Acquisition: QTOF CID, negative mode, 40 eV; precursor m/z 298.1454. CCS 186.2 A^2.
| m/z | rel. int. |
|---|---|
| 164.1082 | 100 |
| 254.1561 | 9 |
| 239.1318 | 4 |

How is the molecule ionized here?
[M-H]-
Mass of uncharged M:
299.1521
Formula:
C18H21NO3
For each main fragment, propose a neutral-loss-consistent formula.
254.1561 C17H20NO-, 239.1318 C16H17NO-, 164.1082 C10H14NO-
Structure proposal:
CN(Cc1ccc(C(=O)O)cc1)C(=O)C1C2C3CCC(C3)C12
